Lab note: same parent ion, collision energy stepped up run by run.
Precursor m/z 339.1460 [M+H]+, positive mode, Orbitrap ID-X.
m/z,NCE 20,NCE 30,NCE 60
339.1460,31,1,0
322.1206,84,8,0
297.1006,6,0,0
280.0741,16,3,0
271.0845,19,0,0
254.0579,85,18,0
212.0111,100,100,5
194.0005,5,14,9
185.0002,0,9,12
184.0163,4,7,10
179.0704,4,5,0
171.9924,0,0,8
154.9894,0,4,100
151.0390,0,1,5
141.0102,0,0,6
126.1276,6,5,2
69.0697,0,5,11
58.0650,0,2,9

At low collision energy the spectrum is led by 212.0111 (C9H7ClNO3+); at high energy, 154.9894 (C7H4ClO2+) takes over.
FRAGMENTS: 322.1206 C17H21ClNO3+, 280.0741 C14H15ClNO3+, 271.0845 C12H16ClN2O3+, 254.0579 C12H13ClNO3+, 212.0111 C9H7ClNO3+, 194.0005 C9H5ClNO2+, 154.9894 C7H4ClO2+, 69.0697 C5H9+
FORMULA: C17H23ClN2O3
SMILES: C1CCCC1N(C(=O)COc1ccc(Cl)cc1C(N)=O)C(C)C
